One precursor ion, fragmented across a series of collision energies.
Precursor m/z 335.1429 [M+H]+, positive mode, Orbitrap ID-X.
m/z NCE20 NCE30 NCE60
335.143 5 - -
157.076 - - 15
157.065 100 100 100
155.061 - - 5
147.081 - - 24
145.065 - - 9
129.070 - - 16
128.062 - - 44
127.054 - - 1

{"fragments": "157.065 C11H9O+, 129.070 C10H9+, 128.062 C10H8+", "formula": "C17H22N2O3S", "smiles": "CNS(=O)(=O)C1CCN(C(=O)c2ccc3c(c2)CCC=C3)CC1"}
